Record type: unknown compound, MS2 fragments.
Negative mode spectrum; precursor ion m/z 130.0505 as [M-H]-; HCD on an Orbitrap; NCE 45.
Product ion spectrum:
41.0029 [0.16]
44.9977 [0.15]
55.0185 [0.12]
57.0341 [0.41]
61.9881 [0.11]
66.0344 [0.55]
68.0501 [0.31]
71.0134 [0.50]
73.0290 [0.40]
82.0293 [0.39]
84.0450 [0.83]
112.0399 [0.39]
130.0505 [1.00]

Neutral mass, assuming [M-H]-: 130.0505 + 1.0073 = 131.0578 Da.
With 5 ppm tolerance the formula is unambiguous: C5H9NO3 (-3.6 ppm, RDBE 2).
Peak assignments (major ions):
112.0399 C5H6NO2-, loss of water (H2O)
84.0450 C4H6NO-, loss of formic acid (or H2O + CO) (CH2O2)
82.0293 C4H4NO-, loss of CH4O2
73.0290 C3H5O2-, loss of C2H3NO
71.0134 C3H3O2-, loss of C2H5NO
66.0344 C4H4N-, loss of CH4O3
57.0341 C3H5O-, loss of C2H3NO2
Matched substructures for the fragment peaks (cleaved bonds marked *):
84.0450 *C1CC(O)CN1
73.0290 *CC(*)C(=O)O
71.0134 *CC(*)C(=O)O
66.0344 *C1CNC(*)C1
Natural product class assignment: Amino acids and Peptides; Small peptides
Which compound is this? cis-4-Hydroxy-D-proline, C5H9NO3, SMILES O=C(O)C1CC(O)CN1.
